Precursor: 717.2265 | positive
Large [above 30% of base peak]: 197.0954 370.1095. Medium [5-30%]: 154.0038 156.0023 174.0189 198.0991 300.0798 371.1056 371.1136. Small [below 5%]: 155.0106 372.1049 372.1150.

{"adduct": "[2M+Na]+", "formula": "C18H21NO4S", "smiles": "CCS(=O)(=O)CC(=O)NC(C)c1ccc(Oc2ccccc2)cc1", "instrument": "Bruker timsTOF Pro 2", "collision_energy": "60 eV", "ccs": "259.8"}
